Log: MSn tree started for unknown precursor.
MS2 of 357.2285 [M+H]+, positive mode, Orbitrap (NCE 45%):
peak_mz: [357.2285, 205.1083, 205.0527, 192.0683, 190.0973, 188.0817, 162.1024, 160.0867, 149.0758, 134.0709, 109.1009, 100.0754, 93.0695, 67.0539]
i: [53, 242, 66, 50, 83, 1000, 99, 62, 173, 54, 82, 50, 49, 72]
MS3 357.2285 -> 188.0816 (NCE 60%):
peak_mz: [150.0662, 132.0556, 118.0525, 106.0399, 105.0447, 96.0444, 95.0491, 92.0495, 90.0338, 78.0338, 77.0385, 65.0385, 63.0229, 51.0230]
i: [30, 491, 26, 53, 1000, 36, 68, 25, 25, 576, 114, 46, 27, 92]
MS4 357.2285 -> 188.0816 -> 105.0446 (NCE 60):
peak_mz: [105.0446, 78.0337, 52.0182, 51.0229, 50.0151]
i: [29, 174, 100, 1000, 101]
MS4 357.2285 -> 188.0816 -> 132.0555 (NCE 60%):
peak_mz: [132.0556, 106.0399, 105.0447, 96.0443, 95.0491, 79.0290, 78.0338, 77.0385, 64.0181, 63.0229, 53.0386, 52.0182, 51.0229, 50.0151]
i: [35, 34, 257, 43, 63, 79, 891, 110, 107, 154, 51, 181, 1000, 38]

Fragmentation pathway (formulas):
C20H29N4O2+ -(C10H19NO)-> C10H10N3O+ -(C3H4O)-> C7H6N3+
Q: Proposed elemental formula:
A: C20H28N4O2
Q: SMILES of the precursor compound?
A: CCn1ncc2cc(C(=O)NC3CCC4(CCOCC4)CC3)c(C)nc21
